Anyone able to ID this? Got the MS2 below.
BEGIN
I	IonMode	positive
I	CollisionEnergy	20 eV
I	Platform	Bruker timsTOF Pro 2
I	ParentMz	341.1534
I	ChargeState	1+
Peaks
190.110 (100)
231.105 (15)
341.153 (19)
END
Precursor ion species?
[M+H]+
Which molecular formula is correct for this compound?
C17H17FN6O
Molecular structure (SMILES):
Cc1ccc(-n2nc(C)cc2NC(=O)CCc2cncc(F)c2)nn1
Compound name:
3-(5-fluoropyridin-3-yl)-N-[3-methyl-1-(6-methylpyridazin-3-yl)-1H-pyrazol-5-yl]propanamide
